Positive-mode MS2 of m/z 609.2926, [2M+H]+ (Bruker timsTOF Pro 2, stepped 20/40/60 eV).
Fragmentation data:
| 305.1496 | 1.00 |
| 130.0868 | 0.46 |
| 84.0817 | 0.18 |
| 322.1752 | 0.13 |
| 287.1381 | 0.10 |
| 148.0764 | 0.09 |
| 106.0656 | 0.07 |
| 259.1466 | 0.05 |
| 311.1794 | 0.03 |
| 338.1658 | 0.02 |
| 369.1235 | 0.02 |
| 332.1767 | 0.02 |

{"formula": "C16H20N2O4", "groups": "carboxylic acid, amide, benzene ring", "smiles": "CC(=O)Nc1ccc(CC(=O)N(C2CC2)C(C)C(=O)O)cc1", "name": "2-[N-cyclopropyl-2-(4-acetamidophenyl)acetamido]propanoic acid"}
